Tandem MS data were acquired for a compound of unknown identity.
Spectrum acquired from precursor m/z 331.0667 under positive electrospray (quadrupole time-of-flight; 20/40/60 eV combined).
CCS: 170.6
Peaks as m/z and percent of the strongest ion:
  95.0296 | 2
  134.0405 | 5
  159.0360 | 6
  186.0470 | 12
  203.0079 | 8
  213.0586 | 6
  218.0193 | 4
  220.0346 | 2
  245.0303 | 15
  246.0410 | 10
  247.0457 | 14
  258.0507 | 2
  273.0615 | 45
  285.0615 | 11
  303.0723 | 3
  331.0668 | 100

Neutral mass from [M+H]+: 331.0667 - 1.0073 = 330.0594 Da.
The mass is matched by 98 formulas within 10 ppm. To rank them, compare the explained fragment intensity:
C16H15N2O2PS +0.7 ppm, 100%
C10H6F4N8O -2.0 ppm, 100%
C15H11FN4O2S +2.3 ppm, 100%
The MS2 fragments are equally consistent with C15H11FN4O2S and with C10H6F4N8O; C15H11FN4O2S is the formula (+2.3 ppm, RDBE 12).
Candidate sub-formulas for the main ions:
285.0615 C14H10FN4S+, loss of formic acid (or H2O + CO) (CH2O2)
273.0615 C13H10FN4S+, loss of C2H2O2
247.0457 C11H8FN4S+, loss of C4H4O2
245.0303 C11H6FN4S+, loss of C4H6O2
213.0586 C11H6FN4+, loss of C4H6O2S
It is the C15H11FN4O2S compound drawn as O=C1OCCC1Sc1ncnc2c1cnn2-c1ccc(F)cc1.
